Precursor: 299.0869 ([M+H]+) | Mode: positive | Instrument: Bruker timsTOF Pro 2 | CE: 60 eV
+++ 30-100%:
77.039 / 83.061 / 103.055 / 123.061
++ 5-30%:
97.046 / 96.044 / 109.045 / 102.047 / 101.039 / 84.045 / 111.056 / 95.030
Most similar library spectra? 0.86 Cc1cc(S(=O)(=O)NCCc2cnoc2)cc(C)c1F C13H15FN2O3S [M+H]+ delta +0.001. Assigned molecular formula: C13H15FN2O3S. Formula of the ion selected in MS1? C13H16FN2O3S+. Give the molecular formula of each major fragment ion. 123.061 C8H8F+, 109.045 C7H6F+, 96.044 C5H6NO+, 84.045 C4H6NO+, 83.061 C4H7N2+. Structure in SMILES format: Cc1cc(S(=O)(=O)NCc2ocnc2C)cc(C)c1F.
